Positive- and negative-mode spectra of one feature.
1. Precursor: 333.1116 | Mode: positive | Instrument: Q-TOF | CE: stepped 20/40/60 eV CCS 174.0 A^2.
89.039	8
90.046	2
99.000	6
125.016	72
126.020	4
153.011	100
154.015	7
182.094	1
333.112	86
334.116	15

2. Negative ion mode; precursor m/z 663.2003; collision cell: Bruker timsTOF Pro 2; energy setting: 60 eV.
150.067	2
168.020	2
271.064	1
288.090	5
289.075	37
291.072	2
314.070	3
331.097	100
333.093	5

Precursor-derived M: 332.1043 from 333.1116 as [M+H]+, 332.1038 from 663.2003 as [2M-H]-.
FORMULA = C16H17ClN4O2
FRAGMENTS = from the [M+H]+ precursor, 153.011 C8H6ClO+, 125.016 C7H6Cl+, 89.039 C7H5+
SMILES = Cc1c(Cl)cccc1C(=O)N1CCC(c2cc(O)nc(N)n2)C1
